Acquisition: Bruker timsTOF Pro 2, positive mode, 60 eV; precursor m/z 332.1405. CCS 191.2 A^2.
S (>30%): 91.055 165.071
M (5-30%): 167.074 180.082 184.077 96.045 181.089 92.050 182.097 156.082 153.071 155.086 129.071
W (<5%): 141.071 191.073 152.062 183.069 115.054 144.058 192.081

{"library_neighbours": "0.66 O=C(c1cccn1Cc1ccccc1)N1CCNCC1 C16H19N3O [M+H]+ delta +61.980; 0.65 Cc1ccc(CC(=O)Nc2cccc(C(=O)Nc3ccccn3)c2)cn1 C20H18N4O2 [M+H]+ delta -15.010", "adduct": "[M+H]+", "neutral_mass": "331.1321", "formula": "C20H17N3O2", "precursor_ion": "C20H18N3O2+", "fragments": "191.073 C14H9N+, 182.097 C13H12N+, 181.089 C13H11N+, 180.082 C13H10N+, 92.050 C6H6N+, 91.055 C7H7+", "smiles": "c1c(NC(=O)Cc2ccccc2)cccc1C(=O)Nc1ccccn1", "name": "3-(2-phenylacetamido)-N-(pyridin-2-yl)benzamide"}
